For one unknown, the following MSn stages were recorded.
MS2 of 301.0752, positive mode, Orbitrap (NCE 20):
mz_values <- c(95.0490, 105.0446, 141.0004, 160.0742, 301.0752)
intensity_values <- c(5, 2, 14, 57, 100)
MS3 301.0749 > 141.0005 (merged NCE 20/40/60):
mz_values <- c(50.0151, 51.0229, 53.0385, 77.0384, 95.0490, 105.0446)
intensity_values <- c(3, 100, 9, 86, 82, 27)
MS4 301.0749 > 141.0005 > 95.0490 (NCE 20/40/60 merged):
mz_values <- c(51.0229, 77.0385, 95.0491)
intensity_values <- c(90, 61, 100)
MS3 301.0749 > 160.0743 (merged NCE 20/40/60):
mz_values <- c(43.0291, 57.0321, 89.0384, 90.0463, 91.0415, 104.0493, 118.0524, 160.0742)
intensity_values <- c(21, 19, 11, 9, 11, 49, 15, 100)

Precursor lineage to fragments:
C14H13N4O2S+ -(C8H8N4)-> C6H5O2S+
C14H13N4O2S+ -(C6H5O2S)-> C8H8N4+
Question: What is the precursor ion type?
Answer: [M+H]+
Question: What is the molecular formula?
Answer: C14H12N4O2S
Question: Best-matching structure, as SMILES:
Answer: Nc1nc(-c2ccccc2)nn1S(=O)(=O)c1ccccc1
